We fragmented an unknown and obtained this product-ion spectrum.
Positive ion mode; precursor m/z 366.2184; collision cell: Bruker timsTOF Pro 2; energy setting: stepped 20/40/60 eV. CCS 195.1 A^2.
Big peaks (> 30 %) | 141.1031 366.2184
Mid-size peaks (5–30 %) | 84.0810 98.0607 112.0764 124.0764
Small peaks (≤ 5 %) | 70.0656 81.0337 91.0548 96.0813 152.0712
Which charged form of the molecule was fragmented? [M+H]+
Molecular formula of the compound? C22H27N3O2
Annotation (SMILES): Cc1cccc(N(Cc2ccccc2)C(=O)CN2CCCC(C(N)=O)C2)c1
